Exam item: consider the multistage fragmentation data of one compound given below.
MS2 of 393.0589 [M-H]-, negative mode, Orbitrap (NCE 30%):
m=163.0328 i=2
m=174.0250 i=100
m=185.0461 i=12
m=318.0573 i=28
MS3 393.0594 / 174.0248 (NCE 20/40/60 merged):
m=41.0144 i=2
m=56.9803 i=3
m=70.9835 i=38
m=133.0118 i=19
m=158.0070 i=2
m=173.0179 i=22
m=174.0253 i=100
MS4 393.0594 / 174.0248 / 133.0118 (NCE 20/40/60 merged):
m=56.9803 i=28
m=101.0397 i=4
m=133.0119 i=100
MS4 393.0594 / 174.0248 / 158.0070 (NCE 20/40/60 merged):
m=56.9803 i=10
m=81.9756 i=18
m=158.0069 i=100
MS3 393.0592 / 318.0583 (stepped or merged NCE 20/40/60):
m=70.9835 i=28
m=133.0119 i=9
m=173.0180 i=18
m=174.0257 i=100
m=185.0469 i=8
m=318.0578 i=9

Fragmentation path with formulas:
C18H13N6OS2-, minus C9H7N4OS gives C9H6N2S-, minus CHN2 gives C8H5S-
C18H13N6OS2-, minus C9H7N4OS gives C9H6N2S-, minus H2N gives C9H4NS-
- Formula: C18H14N6OS2
- Annotated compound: 4-[5-(methylsulfanyl)-1H-tetrazol-1-yl]-N-(4-phenyl-1,3-thiazol-2-yl)benzamide
- In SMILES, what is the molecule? c1ccc(-c2csc(NC(=O)c3ccc(-n4nnnc4SC)cc3)n2)cc1
